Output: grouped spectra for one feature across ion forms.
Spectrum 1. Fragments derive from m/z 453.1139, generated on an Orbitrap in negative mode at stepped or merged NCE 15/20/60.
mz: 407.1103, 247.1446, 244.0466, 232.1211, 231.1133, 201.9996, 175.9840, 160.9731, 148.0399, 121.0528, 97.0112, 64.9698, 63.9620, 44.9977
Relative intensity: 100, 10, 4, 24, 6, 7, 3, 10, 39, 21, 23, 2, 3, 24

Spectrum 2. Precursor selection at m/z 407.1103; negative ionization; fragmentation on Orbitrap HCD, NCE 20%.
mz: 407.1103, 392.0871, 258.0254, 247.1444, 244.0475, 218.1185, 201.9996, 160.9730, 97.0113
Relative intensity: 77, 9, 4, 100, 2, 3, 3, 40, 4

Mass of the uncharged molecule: 408.1157 from 453.1139 as [M+HCOO]-, 408.1176 from 407.1103 as [M-H]-.
FORMULA: C19H24N2O4S2
FRAGMENTS: from the [M-H]- precursor, 392.0871 C18H20N2O4S2-, 258.0254 C10H12NO3S2-, 247.1444 C14H19N2O2-, 160.9730 C5H5O2S2-, 97.0113 C5H5S-
SMILES: COc1ccc(NC(=O)C2CCCN(S(=O)(=O)c3ccc(C)s3)C2)cc1C
